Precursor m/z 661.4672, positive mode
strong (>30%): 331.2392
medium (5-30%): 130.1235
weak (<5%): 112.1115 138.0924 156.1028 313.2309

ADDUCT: [2M+H]+
NEUTRAL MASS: 330.2307
FORMULA: C20H30N2O2
SMILES: CC1(C)CN(C(=O)NC2CCCC(c3ccccc3)C2)CCC1O
INSTRUMENT: Bruker timsTOF Pro 2
COLLISION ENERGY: 40 eV
CCS: 262.6
